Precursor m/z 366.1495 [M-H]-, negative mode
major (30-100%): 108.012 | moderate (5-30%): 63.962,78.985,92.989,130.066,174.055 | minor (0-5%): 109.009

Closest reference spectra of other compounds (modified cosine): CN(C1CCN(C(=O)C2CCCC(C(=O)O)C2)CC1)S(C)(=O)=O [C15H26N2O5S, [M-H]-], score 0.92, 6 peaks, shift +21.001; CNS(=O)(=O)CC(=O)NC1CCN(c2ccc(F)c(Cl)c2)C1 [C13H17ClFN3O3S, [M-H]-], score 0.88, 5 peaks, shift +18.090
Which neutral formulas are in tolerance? C17H25N3O4S (+0.5 ppm), C17H22F5NO2 (-0.8 ppm), C18H18FN7O (+3.0 ppm), C16H30ClNO4S (-4.4 ppm), C20H21N3O4 (+9.7 ppm); 71 CHNOPSFCl formulas within 10 ppm
What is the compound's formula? C17H25N3O4S
If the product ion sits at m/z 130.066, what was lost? C8H16N2O4S
In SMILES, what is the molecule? Cc1ccc(C(=O)NCC(=O)N2CCC(N(C)S(C)(=O)=O)CC2)cc1
Which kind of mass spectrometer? Bruker timsTOF Pro 2
CE: 40 eV
CCS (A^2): 185.0
